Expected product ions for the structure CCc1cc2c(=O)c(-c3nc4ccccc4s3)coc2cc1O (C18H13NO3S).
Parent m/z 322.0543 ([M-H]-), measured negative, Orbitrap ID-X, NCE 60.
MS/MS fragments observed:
(322.0532 47)
(307.0298 79)
(306.0219 97)
(279.0347 14)
(278.0269 26)
(274.0497 5)
(263.0399 6)
(250.0318 4)
(246.0545 2)
(198.0190 3)
(174.0009 100)
(173.0234 38)
(163.0391 12)
(134.0063 2)
(119.0495 20)
